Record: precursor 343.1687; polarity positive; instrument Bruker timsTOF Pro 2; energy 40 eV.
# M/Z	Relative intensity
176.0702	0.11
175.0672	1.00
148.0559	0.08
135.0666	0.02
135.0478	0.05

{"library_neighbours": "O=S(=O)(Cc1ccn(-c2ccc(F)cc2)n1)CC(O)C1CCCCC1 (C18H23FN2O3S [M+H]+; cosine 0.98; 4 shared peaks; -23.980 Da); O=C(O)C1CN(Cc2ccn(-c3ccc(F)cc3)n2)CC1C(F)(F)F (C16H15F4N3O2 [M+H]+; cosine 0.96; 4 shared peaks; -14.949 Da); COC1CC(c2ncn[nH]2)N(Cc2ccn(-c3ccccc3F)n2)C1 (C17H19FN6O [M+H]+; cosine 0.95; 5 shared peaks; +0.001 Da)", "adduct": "[M+H]+", "neutral_mass": "342.1604", "formula": "C17H19FN6O", "precursor_ion": "C17H20FN6O+", "rdbe": "11", "smiles": "COC1CC(c2ncn[nH]2)N(Cc2ccn(-c3ccc(F)cc3)n2)C1"}
